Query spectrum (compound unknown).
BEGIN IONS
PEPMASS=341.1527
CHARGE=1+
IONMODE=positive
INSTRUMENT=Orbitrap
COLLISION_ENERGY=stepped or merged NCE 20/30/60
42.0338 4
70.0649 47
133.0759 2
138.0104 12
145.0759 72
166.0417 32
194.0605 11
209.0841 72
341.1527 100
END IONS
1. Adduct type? [M+H]+
2. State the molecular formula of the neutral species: C19H21ClN4
3. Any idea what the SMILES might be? Cn1c(CN2CCN(c3cccc(Cl)c3)CC2)nc2ccccc21
